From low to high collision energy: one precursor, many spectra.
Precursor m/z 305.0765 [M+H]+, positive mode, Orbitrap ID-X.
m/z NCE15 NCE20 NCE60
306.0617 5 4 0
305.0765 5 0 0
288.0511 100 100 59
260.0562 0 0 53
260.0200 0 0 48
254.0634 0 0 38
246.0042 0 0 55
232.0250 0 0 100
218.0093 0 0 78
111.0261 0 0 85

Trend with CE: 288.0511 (C15H14NOS2+) dominant early, 232.0250 (C12H10NS2+) dominant late.
FRAGMENTS	288.0511 C15H14NOS2+, 260.0562 C14H14NS2+, 260.0200 C13H10NOS2+, 246.0042 C12H8NOS2+, 232.0250 C12H10NS2+, 218.0093 C11H8NS2+
FORMULA	C15H16N2OS2
SMILES	Cc1ccc(C=Nc2sc3c(c2C(N)=O)CCCC3)s1
